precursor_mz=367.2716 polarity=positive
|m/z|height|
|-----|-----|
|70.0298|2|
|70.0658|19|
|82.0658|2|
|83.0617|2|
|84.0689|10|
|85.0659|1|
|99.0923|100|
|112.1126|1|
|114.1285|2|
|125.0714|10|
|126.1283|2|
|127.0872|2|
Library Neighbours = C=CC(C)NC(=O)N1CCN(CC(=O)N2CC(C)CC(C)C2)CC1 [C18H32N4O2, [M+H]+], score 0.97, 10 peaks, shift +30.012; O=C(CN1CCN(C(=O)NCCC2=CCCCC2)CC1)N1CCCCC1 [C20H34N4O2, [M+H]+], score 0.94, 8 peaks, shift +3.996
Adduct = [M+H]+
Neutral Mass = 366.2631
Formula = C19H34N4O3
Precursor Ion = C19H35N4O3+
Smiles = CC1CC(C)CN(C(=O)CN2CCN(C(=O)NC3CCCOC3)CC2)C1
Instrument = Bruker timsTOF Pro 2
Collision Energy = 60 eV
